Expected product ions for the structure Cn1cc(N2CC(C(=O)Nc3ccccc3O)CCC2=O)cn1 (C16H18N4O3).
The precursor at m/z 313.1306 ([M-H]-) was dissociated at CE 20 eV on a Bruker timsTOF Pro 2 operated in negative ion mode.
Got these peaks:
strong (>30%): 108.045 190.086 313.131
medium (5-30%): 172.073 172.078 204.068
weak (<5%): 150.066
Ion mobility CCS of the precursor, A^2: 185.2
